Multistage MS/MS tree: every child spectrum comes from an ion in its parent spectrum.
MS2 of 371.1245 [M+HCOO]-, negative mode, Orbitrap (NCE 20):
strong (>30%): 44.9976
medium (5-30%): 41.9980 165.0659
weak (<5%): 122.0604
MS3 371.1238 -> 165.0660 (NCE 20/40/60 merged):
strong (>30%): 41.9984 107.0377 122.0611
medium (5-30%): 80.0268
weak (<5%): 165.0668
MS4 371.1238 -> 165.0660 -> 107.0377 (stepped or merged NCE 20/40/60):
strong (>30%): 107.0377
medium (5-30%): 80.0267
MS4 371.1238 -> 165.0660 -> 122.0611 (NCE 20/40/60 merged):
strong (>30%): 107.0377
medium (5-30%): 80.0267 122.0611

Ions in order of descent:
C19H19N2O6- -(C11H10O4)-> C8H9N2O2- -(C2H4NO)-> C6H5NO-
C19H19N2O6- -(C11H10O4)-> C8H9N2O2- -(CHNO)-> C7H8NO-
FORMULA: C18H18N2O4
SMILES: COc1cccc(NC(=O)NCC(c2ccco2)c2ccco2)c1
NAME: 1-(2,2-di(furan-2-yl)ethyl)-3-(3-methoxyphenyl)urea
